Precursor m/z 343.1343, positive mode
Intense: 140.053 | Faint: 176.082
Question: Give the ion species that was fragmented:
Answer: [M+H]+
Question: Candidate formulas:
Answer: C16H18N6OS (+2.2 ppm), C23H18O3 (+4.2 ppm), C20H22O3S (-5.7 ppm); 72 CHNOPSFCl formulas within 10 ppm
Question: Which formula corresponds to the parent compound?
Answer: C16H18N6OS
Question: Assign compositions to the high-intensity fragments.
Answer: 140.053 C7H10NS+
Question: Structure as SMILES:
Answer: Cc1cnc(C(C)(C)NC(=O)Cc2ccc(-n3cnnn3)cc2)s1
Question: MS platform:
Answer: Bruker timsTOF Pro 2
Question: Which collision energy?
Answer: 20 eV
Question: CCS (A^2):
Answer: 187.1
